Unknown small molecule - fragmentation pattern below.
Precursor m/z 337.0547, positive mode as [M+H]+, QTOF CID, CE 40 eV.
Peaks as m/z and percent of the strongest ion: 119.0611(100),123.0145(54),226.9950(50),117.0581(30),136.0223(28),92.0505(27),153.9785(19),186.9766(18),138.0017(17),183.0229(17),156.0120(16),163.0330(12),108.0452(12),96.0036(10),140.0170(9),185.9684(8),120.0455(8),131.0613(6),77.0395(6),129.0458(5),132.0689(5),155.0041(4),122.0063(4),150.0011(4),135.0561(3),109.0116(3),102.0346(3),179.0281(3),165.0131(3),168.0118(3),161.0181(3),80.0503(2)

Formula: C12H12N6O2S2
Groups: sulfonamide; thioether; benzene ring
Smiles: C=CCn1nnnc1SCC1=Nc2ccccc2S(=O)(=O)N1
Name: 3-({[1-(prop-2-en-1-yl)-1H-1,2,3,4-tetrazol-5-yl]sulfanyl}methyl)-2H-1lambda6,2,4-benzothiadiazine-1,1-dione
